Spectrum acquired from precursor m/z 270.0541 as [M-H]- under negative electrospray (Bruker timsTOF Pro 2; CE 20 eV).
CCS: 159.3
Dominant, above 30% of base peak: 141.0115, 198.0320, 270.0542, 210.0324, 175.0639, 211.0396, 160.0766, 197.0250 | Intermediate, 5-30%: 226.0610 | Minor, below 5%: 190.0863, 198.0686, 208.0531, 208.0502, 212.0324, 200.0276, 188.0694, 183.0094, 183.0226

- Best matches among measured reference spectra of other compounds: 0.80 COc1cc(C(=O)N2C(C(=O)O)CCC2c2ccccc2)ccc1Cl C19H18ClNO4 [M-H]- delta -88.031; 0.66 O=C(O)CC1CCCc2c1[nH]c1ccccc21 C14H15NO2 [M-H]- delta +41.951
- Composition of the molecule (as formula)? C12H14ClNO4
- Main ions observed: 210.0324 C10H9ClNO2-; 198.0320 C9H9ClNO2-; 141.0115 C7H6ClO-
- What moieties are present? carboxylic acid, amide, methoxy, benzene ring, aryl chloride
- Assigned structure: CCN(CC(=O)O)C(=O)c1ccc(Cl)c(OC)c1
